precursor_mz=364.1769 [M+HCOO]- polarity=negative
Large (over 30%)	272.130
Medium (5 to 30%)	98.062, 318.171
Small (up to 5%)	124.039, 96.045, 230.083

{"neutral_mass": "319.1784", "formula": "C18H25NO4", "fragments": "318.171 C18H24NO4-, 272.130 C16H18NO3-, 124.039 C6H6NO2-, 98.062 C5H8NO-", "smiles": "CCOC1CC(O)(CNC(=O)C2CCc3ccc(OC)cc32)C1", "instrument": "Bruker timsTOF Pro 2", "collision_energy": "20/40/60 eV combined", "ccs": "187.8"}
